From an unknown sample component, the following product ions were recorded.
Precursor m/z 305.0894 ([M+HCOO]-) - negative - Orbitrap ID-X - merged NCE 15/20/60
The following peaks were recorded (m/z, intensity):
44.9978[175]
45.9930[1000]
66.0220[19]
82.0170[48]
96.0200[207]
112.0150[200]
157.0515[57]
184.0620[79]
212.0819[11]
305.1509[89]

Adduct [M+HCOO]- -> M = 305.0894 - 44.9982 = 260.0912 Da
Mass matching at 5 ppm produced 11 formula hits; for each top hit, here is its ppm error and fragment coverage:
C12H12N4O3 +1.0 ppm, 100%
C10H14F2N4S +1.8 ppm, 96%
C9H13FN4O4 -3.4 ppm, 100%
C7H13ClN8O +4.3 ppm, 96%
Parsimony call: C12H12N4O3 (+1.0 ppm, RDBE 9) beats C9H13FN4O4, which covers the fragments equally but needs more heteroatom kinds.
Here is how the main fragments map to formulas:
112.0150 C3H2N3O2-, loss of C10H11NO3
96.0200 C3H2N3O-, loss of C10H11NO4
82.0170 C3H2N2O-, loss of C10H11N2O4
45.9930 NO2-, loss of C13H13N3O3
Rough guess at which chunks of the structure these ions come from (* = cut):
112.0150 *n1ccnc1[N+](=O)[O-]
96.0200 *n1ccnc1[N+](*)=O
Matched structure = Benznidazole, C12H12N4O3, O=C(Cn1ccnc1[N+](=O)[O-])NCc1ccccc1
Classification: Organic 1,3-dipolar compounds > Allyl-type 1,3-dipolar organic compounds > Organic nitro compounds
